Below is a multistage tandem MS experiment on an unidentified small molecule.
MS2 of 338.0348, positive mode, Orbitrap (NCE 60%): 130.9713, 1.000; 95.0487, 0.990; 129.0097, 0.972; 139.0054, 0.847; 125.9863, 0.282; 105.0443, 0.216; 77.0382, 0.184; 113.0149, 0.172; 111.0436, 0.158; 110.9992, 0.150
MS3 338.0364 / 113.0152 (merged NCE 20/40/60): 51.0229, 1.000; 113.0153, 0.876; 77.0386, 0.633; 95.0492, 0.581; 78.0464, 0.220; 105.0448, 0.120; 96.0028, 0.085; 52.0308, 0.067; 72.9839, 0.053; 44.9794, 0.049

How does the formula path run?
C14H13ClN3O3S+, minus C8H7N3O3S gives C6H6Cl+
What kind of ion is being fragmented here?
[M+H]+
From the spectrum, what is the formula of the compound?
C14H12ClN3O3S
Identify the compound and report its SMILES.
COc1ccc(Cl)cc1S(=O)(=O)n1nnc2cc(C)ccc21
